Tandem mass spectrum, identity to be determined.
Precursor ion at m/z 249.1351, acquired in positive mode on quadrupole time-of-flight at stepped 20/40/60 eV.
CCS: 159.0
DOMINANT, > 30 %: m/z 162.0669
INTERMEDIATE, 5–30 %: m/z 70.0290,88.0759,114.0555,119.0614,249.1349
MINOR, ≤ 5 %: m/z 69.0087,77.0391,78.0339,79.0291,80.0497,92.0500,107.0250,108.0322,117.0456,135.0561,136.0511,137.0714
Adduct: [M+H]+
Formula: C12H16N4O2
Smiles: O=C(Nc1ccc(C2CC2)nn1)N1CCOCC1
